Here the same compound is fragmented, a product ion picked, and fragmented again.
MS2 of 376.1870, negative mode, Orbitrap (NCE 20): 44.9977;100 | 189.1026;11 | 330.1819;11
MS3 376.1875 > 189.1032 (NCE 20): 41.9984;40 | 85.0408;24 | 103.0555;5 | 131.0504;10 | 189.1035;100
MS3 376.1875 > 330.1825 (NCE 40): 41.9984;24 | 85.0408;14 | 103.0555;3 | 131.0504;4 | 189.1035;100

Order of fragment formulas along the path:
C19H26N3O5- -(C8H13NO4)-> C11H13N2O-
C19H26N3O5- -(CH2O2)-> C18H24N3O3-
What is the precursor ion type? [M+HCOO]-
Formula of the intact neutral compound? C18H25N3O3
Identify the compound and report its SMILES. O=C1CC(c2ccccc2)N(C(=O)NC2CCC(O)CC2)CCN1
